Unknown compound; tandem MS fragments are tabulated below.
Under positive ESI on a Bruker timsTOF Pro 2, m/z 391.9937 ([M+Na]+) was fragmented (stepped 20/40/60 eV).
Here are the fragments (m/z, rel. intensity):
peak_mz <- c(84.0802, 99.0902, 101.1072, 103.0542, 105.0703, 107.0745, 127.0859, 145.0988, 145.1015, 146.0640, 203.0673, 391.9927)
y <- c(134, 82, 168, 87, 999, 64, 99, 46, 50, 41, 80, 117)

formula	C15H16BrNO3S
smiles	COc1cc(S(=O)(=O)NC(C)c2ccccc2)ccc1Br
